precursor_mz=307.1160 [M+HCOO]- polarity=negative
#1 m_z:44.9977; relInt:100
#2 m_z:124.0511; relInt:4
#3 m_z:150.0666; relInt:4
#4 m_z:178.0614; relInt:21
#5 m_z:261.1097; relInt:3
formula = C11H14N6O2
fragments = 178.0614 C8H8N3O2-; 150.0666 C7H8N3O-; 124.0511 C5H6N3O-
smiles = COc1ccnc(N2CC(O)(c3cnnn3C)C2)n1
instrument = Orbitrap ID-X
collision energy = NCE 20%
